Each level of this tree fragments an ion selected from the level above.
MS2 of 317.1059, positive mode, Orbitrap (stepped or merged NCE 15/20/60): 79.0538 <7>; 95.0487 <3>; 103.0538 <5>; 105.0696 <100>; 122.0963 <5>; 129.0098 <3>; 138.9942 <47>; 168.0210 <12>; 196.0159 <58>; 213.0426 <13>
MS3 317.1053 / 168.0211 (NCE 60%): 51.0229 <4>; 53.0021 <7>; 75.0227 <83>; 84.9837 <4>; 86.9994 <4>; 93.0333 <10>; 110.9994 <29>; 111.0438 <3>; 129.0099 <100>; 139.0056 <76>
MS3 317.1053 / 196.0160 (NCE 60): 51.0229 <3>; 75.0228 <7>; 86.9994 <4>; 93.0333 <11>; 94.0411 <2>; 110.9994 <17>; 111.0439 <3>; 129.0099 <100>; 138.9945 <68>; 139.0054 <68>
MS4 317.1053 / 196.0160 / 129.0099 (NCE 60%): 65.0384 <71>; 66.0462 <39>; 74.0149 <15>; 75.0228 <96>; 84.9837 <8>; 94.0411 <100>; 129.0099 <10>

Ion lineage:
C17H18ClN2O2+, minus C9H11NO gives C8H7ClNO+
C17H18ClN2O2+, minus C8H11N gives C9H7ClNO2+
adduct: [M+H]+
formula: C17H17ClN2O2
smiles: CC(NC(=O)CNC(=O)c1cccc(Cl)c1)c1ccccc1
